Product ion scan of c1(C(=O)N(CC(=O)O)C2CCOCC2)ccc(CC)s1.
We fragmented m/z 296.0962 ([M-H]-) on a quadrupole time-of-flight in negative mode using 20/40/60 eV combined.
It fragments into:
Large: 111.0280 [C6H7S-]	252.1066 [C13H18NO2S-]	168.0491 [C8H10NOS-]	296.0964 [C14H18NO4S-] | Medium: 222.0962 [C12H16NOS-]	140.0720 [C7H10NO2-]	110.0616 [C6H8NO-]	125.0431	96.0042 [C5H4S-] | Small: 204.0855 [C12H14NS-]	195.0851	92.0507 [C6H6N-]	167.0414 [C8H9NOS-]	165.0744
